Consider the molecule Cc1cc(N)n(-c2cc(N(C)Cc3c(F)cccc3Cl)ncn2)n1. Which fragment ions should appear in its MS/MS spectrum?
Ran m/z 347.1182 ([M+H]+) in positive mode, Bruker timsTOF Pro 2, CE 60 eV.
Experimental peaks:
medium, 5-30% | 81.0454, 98.0722, 107.0302, 121.0522, 149.0834, 176.0936
tall, 30-100% | 143.0070
Collision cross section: 177.7
